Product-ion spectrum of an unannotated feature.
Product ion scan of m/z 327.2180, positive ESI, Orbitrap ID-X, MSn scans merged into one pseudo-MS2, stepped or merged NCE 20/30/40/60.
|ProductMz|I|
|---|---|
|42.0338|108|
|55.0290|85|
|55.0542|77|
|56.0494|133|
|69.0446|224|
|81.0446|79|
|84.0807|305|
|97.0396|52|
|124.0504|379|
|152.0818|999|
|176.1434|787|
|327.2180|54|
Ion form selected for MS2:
[M+H]+
Elemental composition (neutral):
C19H26N4O
Which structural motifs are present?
urea; benzene ring; piperidine; pyrazole
2D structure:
CCc1nn(C)cc1NC(=O)N1CCC(c2ccccc2C)CC1
